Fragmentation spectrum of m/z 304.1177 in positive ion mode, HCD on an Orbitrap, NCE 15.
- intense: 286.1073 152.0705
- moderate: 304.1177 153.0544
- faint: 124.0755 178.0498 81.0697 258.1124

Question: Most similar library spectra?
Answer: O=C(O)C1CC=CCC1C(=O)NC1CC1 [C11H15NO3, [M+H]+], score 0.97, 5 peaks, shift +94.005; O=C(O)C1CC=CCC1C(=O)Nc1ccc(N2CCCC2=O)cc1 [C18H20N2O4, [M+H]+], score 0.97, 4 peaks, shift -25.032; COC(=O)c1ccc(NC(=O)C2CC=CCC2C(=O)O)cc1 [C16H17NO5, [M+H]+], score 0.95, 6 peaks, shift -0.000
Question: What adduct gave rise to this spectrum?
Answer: [M+H]+
Question: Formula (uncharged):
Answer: C16H17NO5
Question: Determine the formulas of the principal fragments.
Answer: 286.1073 C16H16NO4+; 153.0544 C8H9O3+; 152.0705 C8H10NO2+
Question: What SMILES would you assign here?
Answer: Cc1cc2c(cc1NC(=O)C1CC=CCC1C(=O)O)OCO2
